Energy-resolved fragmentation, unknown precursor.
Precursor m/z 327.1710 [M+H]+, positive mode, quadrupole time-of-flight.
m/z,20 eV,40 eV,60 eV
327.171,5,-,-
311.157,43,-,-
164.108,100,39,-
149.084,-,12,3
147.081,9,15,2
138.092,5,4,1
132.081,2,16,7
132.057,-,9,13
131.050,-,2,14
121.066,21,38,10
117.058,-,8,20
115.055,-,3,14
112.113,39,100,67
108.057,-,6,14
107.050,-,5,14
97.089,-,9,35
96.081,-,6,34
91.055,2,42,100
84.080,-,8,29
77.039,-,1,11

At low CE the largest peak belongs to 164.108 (C10H14NO+); by high CE, 91.055 (C7H7+) is largest.
Give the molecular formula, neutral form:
C19H22N2O3
Translate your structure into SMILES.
COc1ccccc1C1CC1NC(=O)NCCc1cccc(O)c1
